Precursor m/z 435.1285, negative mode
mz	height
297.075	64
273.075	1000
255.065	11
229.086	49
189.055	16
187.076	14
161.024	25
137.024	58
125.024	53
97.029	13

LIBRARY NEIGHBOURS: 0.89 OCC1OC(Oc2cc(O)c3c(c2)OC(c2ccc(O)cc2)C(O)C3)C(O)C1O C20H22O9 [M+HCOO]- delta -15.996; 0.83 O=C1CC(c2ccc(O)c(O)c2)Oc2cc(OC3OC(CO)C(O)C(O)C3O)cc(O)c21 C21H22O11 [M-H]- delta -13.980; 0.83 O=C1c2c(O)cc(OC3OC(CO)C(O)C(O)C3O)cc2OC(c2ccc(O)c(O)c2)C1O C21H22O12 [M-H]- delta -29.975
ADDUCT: [M-H]-
FORMULA: C21H24O10
FRAGMENTS: 297.075 C17H13O5-; 273.075 C15H13O5-; 229.086 C14H13O3-; 137.024 C7H5O3-; 125.024 C6H5O3-
NEUTRAL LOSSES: C6H10O5 (an anhydrohexose) to 273.075
RDBE: 10
NP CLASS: Shikimates and Phenylpropanoids / Flavonoids / Flavan-3-ols
GROUPS: phenol, alcohol, glycoside, benzene ring
SMILES: OCC1OC(Oc2cc(O)c3c(c2)OC(c2ccc(O)cc2)C(O)C3)C(O)C(O)C1O
REPORTED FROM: Wisteria floribunda
INSTRUMENT: Orbitrap ID-X
COLLISION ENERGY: NCE 30%
